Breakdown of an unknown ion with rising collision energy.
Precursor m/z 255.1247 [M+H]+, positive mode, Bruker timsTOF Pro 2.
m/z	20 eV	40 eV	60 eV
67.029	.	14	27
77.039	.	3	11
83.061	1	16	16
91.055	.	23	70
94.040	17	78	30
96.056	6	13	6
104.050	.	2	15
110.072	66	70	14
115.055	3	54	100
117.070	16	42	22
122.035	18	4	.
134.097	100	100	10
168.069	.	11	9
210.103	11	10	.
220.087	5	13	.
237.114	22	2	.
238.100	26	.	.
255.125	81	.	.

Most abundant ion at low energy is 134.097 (C9H12N+); at high energy it is 115.055 (C9H7+).
Formula	C14H14N4O
Name	3-amino-N-(1-phenylcyclopropyl)pyrazine-2-carboxamide
Smiles	Nc1nccnc1C(=O)NC1(c2ccccc2)CC1
